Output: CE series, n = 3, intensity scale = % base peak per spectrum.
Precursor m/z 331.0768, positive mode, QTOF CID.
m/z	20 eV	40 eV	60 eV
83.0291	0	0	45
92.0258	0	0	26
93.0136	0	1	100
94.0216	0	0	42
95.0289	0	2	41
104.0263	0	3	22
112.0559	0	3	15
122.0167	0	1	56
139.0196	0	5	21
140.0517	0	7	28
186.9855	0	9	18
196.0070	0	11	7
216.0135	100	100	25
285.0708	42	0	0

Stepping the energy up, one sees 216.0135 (C8H7FNO3S+) lose its lead to 93.0136 (C6H2F+).
Q: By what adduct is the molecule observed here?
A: [M+H]+
Q: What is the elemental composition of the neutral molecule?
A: C13H15FN2O5S
Q: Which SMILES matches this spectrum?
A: CNS(=O)(=O)c1cc(C(=O)N2CCCC2C(=O)O)ccc1F
